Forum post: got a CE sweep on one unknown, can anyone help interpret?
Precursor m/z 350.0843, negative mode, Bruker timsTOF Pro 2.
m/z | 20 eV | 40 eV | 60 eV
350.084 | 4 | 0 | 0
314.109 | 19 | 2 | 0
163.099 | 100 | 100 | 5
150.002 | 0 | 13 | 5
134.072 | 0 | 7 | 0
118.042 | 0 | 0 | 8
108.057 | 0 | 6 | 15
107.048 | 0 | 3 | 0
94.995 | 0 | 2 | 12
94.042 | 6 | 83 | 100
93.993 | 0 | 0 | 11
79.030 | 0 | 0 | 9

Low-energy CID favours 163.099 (C8H11N4-), whereas high-energy CID favours 94.042 (C4H4N3-).
- Fragmented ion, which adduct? [M-H]-
- Assign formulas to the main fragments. 314.109 C15H16N5OS-; 163.099 C8H11N4-; 150.002 C7H4NOS-; 108.057 C5H6N3-; 94.995 C5H3S-; 94.042 C4H4N3-
- Give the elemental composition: C15H18ClN5OS
- What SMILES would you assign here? O=C(NCCc1ccc(Cl)s1)N1CCN(c2cnccn2)CC1
